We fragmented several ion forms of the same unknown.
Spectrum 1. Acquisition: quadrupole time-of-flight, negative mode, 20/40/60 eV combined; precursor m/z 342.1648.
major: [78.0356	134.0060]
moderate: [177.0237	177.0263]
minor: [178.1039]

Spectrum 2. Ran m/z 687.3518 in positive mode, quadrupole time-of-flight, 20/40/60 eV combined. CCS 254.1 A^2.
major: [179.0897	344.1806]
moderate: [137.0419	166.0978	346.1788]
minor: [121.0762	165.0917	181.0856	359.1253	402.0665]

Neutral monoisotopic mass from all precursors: 343.1721 from 342.1648 as [M-H]-; 343.1723 from 687.3518 as [2M+H]+.
formula: C19H25N3OS
fragments: from the [2M+H]+ precursor, 344.1806 C19H26N3OS+; 179.0897 C11H15S+; 166.0978 C8H12N3O+; 137.0419 C8H9S+; 121.0762 C7H9N2+
smiles: CC(C)Sc1ccc(C(C)NC(=O)N(C)Cc2ccncc2)cc1
